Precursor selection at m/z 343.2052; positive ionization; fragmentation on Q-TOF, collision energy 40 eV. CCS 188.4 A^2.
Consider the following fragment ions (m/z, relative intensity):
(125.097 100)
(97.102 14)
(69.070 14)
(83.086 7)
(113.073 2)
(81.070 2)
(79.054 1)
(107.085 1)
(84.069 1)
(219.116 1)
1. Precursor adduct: [M+H]+
2. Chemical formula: C17H30N2O3S
3. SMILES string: CCCCC1(C(=O)N2CCN(C3CCS(=O)(=O)CC3)CC2)CC1
